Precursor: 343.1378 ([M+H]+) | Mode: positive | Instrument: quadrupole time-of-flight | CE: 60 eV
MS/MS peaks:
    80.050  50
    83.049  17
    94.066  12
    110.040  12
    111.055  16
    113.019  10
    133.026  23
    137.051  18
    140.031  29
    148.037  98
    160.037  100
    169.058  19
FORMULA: C15H17F3N4O2
SMILES: c1cnc(CNCC2CCC(c3nc(C)no3)O2)c(C(F)(F)F)c1
